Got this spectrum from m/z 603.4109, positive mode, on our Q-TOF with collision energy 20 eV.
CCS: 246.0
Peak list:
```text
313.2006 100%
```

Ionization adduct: [2M+Na]+. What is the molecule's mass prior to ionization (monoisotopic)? 290.2107. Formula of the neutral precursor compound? C16H26N4O.
